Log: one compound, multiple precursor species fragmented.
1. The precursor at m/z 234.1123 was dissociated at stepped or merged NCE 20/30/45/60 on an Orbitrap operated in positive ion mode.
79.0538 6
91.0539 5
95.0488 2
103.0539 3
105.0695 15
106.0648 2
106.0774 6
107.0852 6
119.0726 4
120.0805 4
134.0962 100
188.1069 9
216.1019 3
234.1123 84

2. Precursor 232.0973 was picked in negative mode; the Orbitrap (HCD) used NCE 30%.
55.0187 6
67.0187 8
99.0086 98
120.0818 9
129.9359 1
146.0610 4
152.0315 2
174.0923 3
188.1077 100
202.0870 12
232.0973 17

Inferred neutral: 233.1050 from 234.1123 as [M+H]+, 233.1046 from 232.0973 as [M-H]-
1. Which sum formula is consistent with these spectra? C13H15NO3
2. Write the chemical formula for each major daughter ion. from the [M-H]- precursor, 202.0870 C12H12NO2-, 188.1077 C12H14NO-, 120.0818 C8H10N-, 99.0086 C4H3O3-, 67.0187 C4H3O-
3. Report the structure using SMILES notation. Cc1ccc(N2CC(C(=O)O)CC2=O)cc1C
